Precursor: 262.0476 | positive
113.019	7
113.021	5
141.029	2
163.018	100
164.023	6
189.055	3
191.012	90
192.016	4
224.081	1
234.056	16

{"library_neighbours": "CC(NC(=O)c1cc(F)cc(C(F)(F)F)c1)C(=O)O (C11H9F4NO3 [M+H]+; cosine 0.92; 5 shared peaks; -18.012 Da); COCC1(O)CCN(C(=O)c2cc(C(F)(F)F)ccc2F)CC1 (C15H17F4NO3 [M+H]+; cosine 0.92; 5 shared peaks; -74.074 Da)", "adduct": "[M+H-NH3]+", "neutral_mass": "278.0678", "formula": "C11H10F4N2O2", "smiles": "CC(NC(=O)c1cc(F)cc(C(F)(F)F)c1)C(N)=O", "name": "(2S)-2-{[3-fluoro-5-(trifluoromethyl)phenyl]formamido}propanamide", "instrument": "Bruker timsTOF Pro 2", "collision_energy": "20/40/60 eV combined", "ccs": "151.9"}
